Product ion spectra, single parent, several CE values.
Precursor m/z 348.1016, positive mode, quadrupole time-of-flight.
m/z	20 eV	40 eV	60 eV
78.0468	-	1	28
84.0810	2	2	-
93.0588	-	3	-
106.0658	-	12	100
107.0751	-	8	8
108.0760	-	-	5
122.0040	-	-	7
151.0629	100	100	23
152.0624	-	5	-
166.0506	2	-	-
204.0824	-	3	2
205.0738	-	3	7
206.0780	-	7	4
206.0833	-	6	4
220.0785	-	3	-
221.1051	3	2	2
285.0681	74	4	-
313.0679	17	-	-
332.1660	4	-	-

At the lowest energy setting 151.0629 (C8H9NO2+) is the base peak; at the highest, 106.0658 (C7H8N+) is.
1. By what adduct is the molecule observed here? [M+NH4]+
2. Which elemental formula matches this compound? C16H14N2O4S
3. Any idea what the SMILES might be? Cc1ccc(C#N)cc1S(=O)(=O)Nc1cccc(CC(=O)O)c1
